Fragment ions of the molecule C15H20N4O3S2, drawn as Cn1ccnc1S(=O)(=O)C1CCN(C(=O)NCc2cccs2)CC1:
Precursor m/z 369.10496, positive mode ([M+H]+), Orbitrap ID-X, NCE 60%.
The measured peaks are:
s, 30-100% | 97.01083 [C5H5S+]
m, 5-30% | 129.01205 [C4H5N2OS+] 83.06048 [C4H7N2+]
w, 0-5% | 84.08088 [C5H10N+] 147.02277 53.03865 [C4H5+]
